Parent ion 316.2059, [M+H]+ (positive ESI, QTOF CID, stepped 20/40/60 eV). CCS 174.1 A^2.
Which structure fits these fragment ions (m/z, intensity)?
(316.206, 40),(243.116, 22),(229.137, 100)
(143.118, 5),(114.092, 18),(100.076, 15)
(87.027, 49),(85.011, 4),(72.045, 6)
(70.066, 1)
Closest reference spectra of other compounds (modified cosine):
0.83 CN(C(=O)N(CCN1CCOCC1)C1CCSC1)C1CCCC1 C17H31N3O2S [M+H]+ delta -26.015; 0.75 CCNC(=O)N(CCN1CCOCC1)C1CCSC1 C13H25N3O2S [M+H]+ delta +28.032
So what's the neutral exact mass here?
315.1980
Deduce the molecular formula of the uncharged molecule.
C15H29N3O2S
Annotate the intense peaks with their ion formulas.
243.116 C11H19N2O2S+; 229.137 C11H21N2OS+; 87.027 C4H7S+
Which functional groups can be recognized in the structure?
tertiary amine, urea, thioether, morpholine
Translate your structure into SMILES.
CCN(CC)C(=O)N(CCN1CCOCC1)C1CCSC1
Substance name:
3,3-diethyl-1-[2-(morpholin-4-yl)ethyl]-1-(thiolan-3-yl)urea
